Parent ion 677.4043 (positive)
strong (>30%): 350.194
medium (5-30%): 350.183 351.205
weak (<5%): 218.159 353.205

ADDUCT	[2M+Na]+
FORMULA	C18H25N5O
FRAGMENTS	350.194 C18H25N5NaO+
INSTRUMENT	Bruker timsTOF Pro 2
COLLISION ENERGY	40 eV
CCS	252.6
